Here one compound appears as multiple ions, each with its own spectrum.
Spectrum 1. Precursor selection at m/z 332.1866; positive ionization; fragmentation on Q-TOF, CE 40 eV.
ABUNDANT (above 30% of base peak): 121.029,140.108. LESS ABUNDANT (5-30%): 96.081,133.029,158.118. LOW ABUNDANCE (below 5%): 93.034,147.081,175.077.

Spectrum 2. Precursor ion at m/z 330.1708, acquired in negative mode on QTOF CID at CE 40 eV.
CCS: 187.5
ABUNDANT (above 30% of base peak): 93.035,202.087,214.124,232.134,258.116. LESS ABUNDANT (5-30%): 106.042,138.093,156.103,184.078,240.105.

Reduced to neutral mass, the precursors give 331.1793 from 332.1866 as [M+H]+; 331.1781 from 330.1708 as [M-H]-.
Formula: C19H25NO4
Fragments: from the [M-H]- precursor, 258.116 C15H16NO3-, 232.134 C14H18NO2-, 214.124 C14H16NO-, 202.087 C12H12NO2-, 93.035 C6H5O-
Smiles: C(=O)(c1ccccc1OCC1CC1)N1CCCC(CCC(=O)O)C1
